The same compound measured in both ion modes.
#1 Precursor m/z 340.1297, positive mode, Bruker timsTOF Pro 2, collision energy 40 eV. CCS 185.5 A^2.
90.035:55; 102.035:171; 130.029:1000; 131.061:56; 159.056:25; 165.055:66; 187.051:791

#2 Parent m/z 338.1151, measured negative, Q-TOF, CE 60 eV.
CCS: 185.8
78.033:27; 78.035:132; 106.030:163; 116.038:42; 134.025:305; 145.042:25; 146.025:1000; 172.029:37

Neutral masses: 339.1224 from 340.1297 as [M+H]+, 339.1224 from 338.1151 as [M-H]-.
{"formula": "C18H17N3O4", "fragments": "from the [M-H]- precursor, 146.025 C8H4NO2-; 134.025 C7H4NO2-; 116.038 C7H4N2-; 106.030 C6H4NO-; 78.035 C5H4N-", "smiles": "Cc1noc(-c2ccccc2C(=O)Nc2ccc(OCCO)cc2)n1"}
